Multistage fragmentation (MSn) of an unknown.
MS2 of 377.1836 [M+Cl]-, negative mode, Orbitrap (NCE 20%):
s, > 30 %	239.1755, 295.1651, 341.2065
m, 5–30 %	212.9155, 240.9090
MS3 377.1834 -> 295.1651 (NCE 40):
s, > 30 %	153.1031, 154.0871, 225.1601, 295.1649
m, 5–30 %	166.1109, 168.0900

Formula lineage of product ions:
C17H30ClN2O5- -(C2H7ClO)-> C15H23N2O4-
1. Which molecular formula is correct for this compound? C17H30N2O5
2. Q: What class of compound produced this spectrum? Epoxides / Oxirane carboxylic acids and derivatives
3. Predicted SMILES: CCOC(=O)C1OC1C(=O)NC(CC(C)C)C(=O)NCCC(C)C
4. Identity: Aloxistatin
